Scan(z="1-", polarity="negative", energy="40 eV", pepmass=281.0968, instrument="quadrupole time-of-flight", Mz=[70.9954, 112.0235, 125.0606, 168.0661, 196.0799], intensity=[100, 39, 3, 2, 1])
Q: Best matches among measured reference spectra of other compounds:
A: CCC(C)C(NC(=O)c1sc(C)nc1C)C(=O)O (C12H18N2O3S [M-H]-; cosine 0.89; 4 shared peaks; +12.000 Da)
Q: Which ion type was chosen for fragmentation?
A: [M-H]-
Q: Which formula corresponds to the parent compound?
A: C13H18N2O3S
Q: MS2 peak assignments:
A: 125.0606 C7H9O2-; 112.0235 C5H6NS-
Q: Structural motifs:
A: carboxylic acid; amide; thiazole
Q: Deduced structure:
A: Cc1nc(C)c(C(=O)NC2(C(=O)O)CCCCC2)s1
Q: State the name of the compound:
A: 1-(2,4-dimethyl-1,3-thiazole-5-amido)cyclohexane-1-carboxylic acid
